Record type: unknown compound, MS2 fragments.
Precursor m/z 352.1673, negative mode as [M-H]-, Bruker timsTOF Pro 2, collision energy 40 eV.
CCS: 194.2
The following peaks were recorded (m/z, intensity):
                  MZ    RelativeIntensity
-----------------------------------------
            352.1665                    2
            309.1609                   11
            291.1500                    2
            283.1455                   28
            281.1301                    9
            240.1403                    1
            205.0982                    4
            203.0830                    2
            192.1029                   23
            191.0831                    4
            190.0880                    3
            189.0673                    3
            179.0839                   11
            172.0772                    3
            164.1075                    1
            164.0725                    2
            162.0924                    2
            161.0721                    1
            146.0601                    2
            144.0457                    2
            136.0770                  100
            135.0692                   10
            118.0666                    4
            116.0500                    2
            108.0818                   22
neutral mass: 353.1739
formula: C20H23N3O3
smiles: Cc1ccccc1C1C(=O)NCCN1C(=O)c1cc(O)nc(C(C)C)c1
